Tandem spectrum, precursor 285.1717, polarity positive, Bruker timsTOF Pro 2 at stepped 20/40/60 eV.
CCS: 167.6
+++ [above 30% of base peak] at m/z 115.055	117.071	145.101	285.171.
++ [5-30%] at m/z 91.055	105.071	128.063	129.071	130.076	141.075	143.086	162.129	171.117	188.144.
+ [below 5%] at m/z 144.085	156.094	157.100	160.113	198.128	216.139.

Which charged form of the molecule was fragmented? [M+H]+
Formula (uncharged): C16H20N4O
Structure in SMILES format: Cc1ccccc1C1(CNC(=O)C(C)n2cncn2)CC1
